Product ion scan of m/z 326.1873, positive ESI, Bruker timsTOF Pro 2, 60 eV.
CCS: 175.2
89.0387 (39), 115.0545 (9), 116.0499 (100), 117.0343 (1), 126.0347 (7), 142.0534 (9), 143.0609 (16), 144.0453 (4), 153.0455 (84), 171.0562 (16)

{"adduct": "[M+H]+", "candidate_formulas": "C11H25ClFN7O (+2.2 ppm), C19H23N3O2 (+3.1 ppm), C16H27N3O2S (-7.3 ppm), C16H24F5N (-8.8 ppm), C12H28FN5S2 (+9.2 ppm); 27 CHNOPSFCl formulas within 10 ppm", "formula": "C19H23N3O2", "fragments": "153.0455 C10H5N2+; 116.0499 C8H6N+; 89.0387 C7H5+", "smiles": "O=C(c1ccccc1-c1cn[nH]c1)N1CCOCC(C2CCC2)C1"}
